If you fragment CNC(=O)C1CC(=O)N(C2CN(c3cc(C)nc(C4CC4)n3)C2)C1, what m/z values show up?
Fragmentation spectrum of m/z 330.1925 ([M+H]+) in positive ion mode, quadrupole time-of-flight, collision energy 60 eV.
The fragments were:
strong (>30%): 162.103 133.077
medium (5-30%): 147.079 172.088 92.050 188.119 80.050 94.066 122.061 121.076 119.061
weak (<5%): 95.061
Ion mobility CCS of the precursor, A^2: 183.3
